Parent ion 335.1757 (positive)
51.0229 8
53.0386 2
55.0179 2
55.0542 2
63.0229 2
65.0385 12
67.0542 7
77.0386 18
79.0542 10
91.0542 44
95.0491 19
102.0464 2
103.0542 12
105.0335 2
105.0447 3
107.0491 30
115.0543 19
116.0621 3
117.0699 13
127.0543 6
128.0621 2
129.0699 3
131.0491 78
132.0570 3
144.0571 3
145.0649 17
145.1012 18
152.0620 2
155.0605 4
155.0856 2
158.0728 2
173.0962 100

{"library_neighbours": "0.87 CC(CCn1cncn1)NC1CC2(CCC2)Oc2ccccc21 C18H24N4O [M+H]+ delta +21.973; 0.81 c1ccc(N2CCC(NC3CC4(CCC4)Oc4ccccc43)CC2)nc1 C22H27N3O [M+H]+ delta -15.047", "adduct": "[M+H]+", "neutral_mass": "334.1681", "formula": "C21H22N2O2", "fragments": "173.0962 C12H13O+, 131.0491 C9H7O+, 115.0543 C9H7+, 107.0491 C7H7O+, 91.0542 C7H7+", "smiles": "N#Cc1ccc(OCCNC2CC3(CCC3)Oc3ccccc32)cc1", "instrument": "Orbitrap ID-X, MSn scans merged into one pseudo-MS2", "collision_energy": "merged NCE 15/20/40/60"}
